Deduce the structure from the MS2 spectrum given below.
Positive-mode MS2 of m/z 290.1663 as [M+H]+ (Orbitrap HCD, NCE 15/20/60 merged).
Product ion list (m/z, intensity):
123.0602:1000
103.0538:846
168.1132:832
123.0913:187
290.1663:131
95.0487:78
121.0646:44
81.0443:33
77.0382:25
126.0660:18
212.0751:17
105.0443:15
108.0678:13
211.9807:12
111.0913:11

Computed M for [M+H]+: 290.1663 - 1.0073 = 289.1590
Mass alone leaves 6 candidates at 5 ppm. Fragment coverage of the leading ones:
C16H20FN3O -0.1 ppm, 99%
C18H24ClN -2.4 ppm, 28%
C19H19N3 +3.9 ppm, 36%
C13H21F2N3O2 -4.0 ppm, 72%
C11H20F5N3 +4.4 ppm, 0%
Going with C16H20FN3O here - most fragments fit it, -0.1 ppm off, RDBE 8.
Given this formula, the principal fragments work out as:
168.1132 C8H14N3O+, loss of C8H7F
123.0913 C7H11N2+, loss of C9H10FNO
123.0602 C8H8F+, loss of C8H13N3O
103.0538 C8H7+, loss of C8H14FN3O
81.0443 C4H5N2+, loss of C12H16FNO
Fragment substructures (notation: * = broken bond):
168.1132 *NC(=O)Cn1cc(C(C)C)cn1
123.0913 *Cn1cc(C(C)C)cn1
123.0602 *C(C)c1ccc(F)cc1
103.0538 *c1ccc(C(*)C)cc1
With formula C16H20FN3O, the structure that explains the spectrum is CC(C)c1cnn(CC(=O)NC(C)c2ccc(F)cc2)c1.
Without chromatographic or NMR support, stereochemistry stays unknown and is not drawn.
